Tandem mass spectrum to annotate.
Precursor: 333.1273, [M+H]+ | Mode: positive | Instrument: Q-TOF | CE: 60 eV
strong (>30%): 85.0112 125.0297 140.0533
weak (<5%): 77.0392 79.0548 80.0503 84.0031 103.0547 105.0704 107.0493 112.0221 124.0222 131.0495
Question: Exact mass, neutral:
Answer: 332.1195
Question: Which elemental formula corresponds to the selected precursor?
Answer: C17H21N2O3S+
Question: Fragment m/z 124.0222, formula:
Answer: C6H6NS+
Question: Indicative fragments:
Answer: 77.0392 = phenyl
Question: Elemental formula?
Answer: C17H20N2O3S
Question: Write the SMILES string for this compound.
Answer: CCc1nc(C(C)NC(=O)CCc2ccc(C(=O)O)cc2)cs1
Question: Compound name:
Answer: 4-(2-{[1-(2-ethyl-1,3-thiazol-4-yl)ethyl]carbamoyl}ethyl)benzoic acid
